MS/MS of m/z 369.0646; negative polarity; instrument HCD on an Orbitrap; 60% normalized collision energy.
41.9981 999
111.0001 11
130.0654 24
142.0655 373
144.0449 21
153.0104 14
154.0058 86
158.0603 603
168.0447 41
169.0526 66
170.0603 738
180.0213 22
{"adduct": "[M-H]-", "neutral_mass": "370.0720", "formula": "C19H15ClN2O4", "class": "Benzenoids > Benzene and substituted derivatives > Benzoic acids and derivatives", "smiles": "Clc1ccc(C(=O)NC(Cc2cc(=O)[nH]c3ccccc23)C(=O)O)cc1", "name": "rebamipide"}
